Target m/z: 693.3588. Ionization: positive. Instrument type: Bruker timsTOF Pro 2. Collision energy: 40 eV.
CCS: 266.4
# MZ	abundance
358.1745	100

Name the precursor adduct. [2M+Na]+. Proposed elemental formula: C17H25N3O4. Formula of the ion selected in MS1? C34H50N6NaO8+. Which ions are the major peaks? 358.1745 C17H25N3NaO4+.
